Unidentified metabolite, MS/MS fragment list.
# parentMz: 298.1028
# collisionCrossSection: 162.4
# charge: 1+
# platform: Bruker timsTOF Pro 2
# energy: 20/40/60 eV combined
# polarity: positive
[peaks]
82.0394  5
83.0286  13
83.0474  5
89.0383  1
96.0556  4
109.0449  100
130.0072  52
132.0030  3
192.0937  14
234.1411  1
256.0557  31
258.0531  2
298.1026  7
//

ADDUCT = [M+H]+
FORMULA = C13H16FN3O2S
SMILES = CC(C)n1nccc1NS(=O)(=O)Cc1cccc(F)c1
